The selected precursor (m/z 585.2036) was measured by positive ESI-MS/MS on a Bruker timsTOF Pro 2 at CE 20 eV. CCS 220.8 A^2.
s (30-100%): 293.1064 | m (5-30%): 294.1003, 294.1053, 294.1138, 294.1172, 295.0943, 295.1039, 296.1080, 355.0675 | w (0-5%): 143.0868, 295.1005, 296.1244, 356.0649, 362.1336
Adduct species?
[2M+H]+
Predicted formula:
C15H17ClN2O2
Which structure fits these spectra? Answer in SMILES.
CC1CCC(O)CN1C(=O)c1[nH]c2ccccc2c1Cl
